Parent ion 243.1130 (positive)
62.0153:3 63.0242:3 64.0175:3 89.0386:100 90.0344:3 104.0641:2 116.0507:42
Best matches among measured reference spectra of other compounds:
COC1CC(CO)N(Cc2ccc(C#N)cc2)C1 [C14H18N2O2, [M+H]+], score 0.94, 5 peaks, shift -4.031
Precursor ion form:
[M+H-CH3OH]+
Suggest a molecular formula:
C15H18N2O3
Putative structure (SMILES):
COCC1(C(=O)O)CCCN1Cc1ccc(C#N)cc1
Instrument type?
Bruker timsTOF Pro 2
CE:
60 eV
CCS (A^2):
157.9
